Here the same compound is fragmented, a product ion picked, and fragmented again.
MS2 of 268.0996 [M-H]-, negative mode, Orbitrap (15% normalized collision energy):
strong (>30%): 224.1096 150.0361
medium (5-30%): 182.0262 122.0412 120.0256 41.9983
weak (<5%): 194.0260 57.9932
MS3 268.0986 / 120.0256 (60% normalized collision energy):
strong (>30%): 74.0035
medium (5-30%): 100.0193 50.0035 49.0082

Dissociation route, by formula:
C13H15FNO4-, minus C6H12O4 gives C7H3FN-
FORMULA: C13H16FNO4
SMILES: CC(C)(C)OC(=O)NC(C(=O)O)c1cccc(F)c1
NAME: boc-(r)-2-amino-2-(3-fluorophenyl)acetic acid
